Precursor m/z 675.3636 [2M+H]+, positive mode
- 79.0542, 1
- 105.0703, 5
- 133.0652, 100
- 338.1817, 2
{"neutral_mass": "337.1790", "formula": "C20H23N3O2", "precursor_ion": "C40H47N6O4+", "fragments": "133.0652 C9H9O+; 105.0703 C8H9+", "name": "1-(2,3-dimethylbenzoyl)-N-(pyridin-3-yl)piperidine-4-carboxamide", "smiles": "Cc1cccc(C(=O)N2CCC(C(=O)Nc3cccnc3)CC2)c1C", "instrument": "Bruker timsTOF Pro 2", "collision_energy": "60 eV", "ccs": "264.3"}
